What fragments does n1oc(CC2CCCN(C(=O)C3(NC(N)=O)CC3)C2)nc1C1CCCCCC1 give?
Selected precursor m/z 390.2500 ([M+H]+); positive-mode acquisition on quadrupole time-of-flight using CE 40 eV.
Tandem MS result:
        Mass       I(rel)          ion
      83.049            4       C5H7O+
      84.045            3      C4H6NO+
      97.102            3       C7H13+
      99.056           19     C4H7N2O+
     108.081            2      C7H10N+
     109.065            2       C7H9O+
     126.092          100     C7H12NO+
     127.051           11    C5H7N2O2+
     139.124           49     C8H15N2+
     164.108            2    C10H14NO+
     168.114            4    C8H14N3O+
     207.113            2  C11H15N2O2+
     235.109            3
     264.208           39   C15H26N3O+
